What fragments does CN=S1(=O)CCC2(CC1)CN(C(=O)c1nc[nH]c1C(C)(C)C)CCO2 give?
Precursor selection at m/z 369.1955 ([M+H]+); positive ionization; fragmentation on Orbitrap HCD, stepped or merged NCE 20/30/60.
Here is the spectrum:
# ABUNDANT (above 30% of base peak)
169.097 369.195 [C17H29N4O3S+]
# LESS ABUNDANT (5-30%)
151.087 [C8H11N2O+] 154.074 234.197 [C14H24N3+] 248.176 [C14H22N3O+] 290.187 [C16H24N3O2+]
# LOW ABUNDANCE (below 5%)
192.162
